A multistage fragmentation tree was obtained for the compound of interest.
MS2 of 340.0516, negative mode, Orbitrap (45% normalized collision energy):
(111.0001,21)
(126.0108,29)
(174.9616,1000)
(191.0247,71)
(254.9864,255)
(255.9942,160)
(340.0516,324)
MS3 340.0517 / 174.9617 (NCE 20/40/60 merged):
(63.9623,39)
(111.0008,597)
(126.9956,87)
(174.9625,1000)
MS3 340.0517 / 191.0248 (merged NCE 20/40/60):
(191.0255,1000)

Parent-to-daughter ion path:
C14H15ClN3O3S-, minus C8H11N3O gives C6H4ClO2S-
1. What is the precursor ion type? [M-H]-
2. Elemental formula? C14H16ClN3O3S
3. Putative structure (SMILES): O=S(=O)(Nc1cnn(C2CCOCC2)c1)c1cccc(Cl)c1
